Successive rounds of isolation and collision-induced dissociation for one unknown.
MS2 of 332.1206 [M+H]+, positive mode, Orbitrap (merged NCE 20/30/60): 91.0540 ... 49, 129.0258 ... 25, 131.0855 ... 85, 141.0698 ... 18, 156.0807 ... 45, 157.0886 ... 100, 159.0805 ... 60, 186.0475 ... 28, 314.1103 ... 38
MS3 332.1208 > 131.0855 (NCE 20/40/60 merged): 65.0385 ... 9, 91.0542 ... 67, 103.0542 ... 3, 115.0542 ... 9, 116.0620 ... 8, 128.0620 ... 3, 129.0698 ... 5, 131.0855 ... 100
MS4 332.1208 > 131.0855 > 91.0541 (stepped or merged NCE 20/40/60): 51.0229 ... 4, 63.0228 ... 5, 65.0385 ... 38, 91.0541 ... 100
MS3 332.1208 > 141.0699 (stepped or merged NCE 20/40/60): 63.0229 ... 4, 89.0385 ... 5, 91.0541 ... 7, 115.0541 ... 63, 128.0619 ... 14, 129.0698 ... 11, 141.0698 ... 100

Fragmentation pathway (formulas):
C17H16F2N3O2+ -(C7H5F2N3O2)-> C10H11+ -(C3H4)-> C7H7+
C17H16F2N3O2+ -(C6H7F2N3O2)-> C11H9+
Q: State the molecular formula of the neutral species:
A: C17H15F2N3O2
Q: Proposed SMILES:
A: O=C(c1cc(C(F)F)ncn1)N1CCC2(C1)OCc1ccccc12
